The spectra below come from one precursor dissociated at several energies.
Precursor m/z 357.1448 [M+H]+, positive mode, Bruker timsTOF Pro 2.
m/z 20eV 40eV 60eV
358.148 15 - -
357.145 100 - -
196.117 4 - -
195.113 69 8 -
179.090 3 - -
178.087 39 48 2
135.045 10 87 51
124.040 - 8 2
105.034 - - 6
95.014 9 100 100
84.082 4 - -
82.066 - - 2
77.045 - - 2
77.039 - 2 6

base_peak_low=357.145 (C19H21N2O5+); base_peak_high=95.014 (C5H3O2+)
Product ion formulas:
195.113 C10H15N2O2+; 178.087 C10H12NO2+; 135.045 C8H7O2+; 95.014 C5H3O2+
Top-ranked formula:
C19H20N2O5
Canonical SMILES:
O=C(Cc1ccc2c(c1)OCO2)NC1CCN(C(=O)c2ccoc2)CC1
Compound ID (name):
2-(1,3-dioxaindan-5-yl)-N-[1-(furan-3-carbonyl)piperidin-4-yl]acetamide
